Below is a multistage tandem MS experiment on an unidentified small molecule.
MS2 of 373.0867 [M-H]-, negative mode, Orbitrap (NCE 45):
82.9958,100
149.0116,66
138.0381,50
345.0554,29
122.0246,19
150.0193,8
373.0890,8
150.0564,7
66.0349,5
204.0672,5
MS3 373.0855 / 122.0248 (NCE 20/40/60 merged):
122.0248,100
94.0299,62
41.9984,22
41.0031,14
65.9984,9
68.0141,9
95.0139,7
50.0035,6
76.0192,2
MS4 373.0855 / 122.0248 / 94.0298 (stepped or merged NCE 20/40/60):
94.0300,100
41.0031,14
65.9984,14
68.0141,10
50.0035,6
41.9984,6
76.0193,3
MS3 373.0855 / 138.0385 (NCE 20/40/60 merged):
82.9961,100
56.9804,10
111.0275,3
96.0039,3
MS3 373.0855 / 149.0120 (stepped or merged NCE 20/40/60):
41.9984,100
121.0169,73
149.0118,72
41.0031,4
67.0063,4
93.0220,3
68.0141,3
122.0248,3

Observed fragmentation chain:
C18H17N2O5S-, minus C12H13NO3S gives C6H4NO2-, minus CO gives C5H4NO-
C18H17N2O5S-, minus C11H9NO5 gives C7H8NS-
C18H17N2O5S-, minus C11H14NO2S gives C7H3NO3-
Q: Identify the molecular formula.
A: C18H18N2O5S
Q: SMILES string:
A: O=C(Nc1ccc2c(c1)OCCO2)C1COCC(=O)N1Cc1cccs1
